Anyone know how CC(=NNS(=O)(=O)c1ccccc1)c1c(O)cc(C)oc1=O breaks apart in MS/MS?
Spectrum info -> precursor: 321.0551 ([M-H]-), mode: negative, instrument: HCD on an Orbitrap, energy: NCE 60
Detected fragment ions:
63.9618:39[O2S-] 65.0390:4[C5H5-] 67.0184:3[C4H3O-] 81.0339:19[C5H5O-] 83.0132:10[C4H3O2-] 93.0339:12[C6H5O-] 96.0322:8 107.0495:17 109.0286:3[C6H5O2-] 123.0447:3 137.0350:3[C6H5N2O2-] 141.0007:100[C6H5O2S-]
